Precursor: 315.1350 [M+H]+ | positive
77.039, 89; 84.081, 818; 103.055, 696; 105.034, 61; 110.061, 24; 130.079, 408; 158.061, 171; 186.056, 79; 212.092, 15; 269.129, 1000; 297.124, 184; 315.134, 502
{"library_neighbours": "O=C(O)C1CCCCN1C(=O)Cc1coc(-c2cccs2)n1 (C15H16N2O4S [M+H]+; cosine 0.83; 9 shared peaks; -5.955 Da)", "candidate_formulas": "C17H18N2O4 (+3.4 ppm), C7H17ClF2N10 (-5.4 ppm), C7H20Cl2N10 (+8.8 ppm), C8H17F3N8S (+9.0 ppm); 49 CHNOPSFCl formulas within 10 ppm", "formula": "C17H18N2O4", "groups": "carboxylic acid; amide; benzene ring; piperidine", "smiles": "c1cccc(-c2nc(CC(=O)N3CCCCC3C(=O)O)co2)c1", "instrument": "Bruker timsTOF Pro 2", "collision_energy": "stepped 20/40/60 eV", "ccs": "174.4"}
